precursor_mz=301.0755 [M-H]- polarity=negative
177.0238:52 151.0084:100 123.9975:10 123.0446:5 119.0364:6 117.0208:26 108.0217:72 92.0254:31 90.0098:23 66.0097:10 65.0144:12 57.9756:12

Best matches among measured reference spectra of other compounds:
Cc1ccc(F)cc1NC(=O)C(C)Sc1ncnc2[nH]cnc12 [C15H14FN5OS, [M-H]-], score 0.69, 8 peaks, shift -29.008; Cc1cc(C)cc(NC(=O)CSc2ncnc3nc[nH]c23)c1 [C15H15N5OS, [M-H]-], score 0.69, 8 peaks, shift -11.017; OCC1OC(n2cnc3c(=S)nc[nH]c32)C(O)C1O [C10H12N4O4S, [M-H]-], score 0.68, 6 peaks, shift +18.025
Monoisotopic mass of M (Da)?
302.0837
What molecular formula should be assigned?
C14H14N4O2S
Q: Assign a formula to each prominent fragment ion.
177.0238 C7H5N4S-; 151.0084 C5H3N4S-; 123.0446 C7H7O2-; 119.0364 C5H3N4-; 117.0208 C5HN4-; 108.0217 C6H4O2-
Is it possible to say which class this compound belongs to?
Organoheterocyclic compounds / Imidazopyrimidines
Assigned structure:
COc1ccc(OCCSc2ncnc3nc[nH]c23)cc1
Name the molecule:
6-[2-(4-methoxyphenoxy)ethylsulfanyl]-7H-purine
MS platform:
Orbitrap ID-X, MSn scans merged into one pseudo-MS2
Collision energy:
merged NCE 20/30/40/60
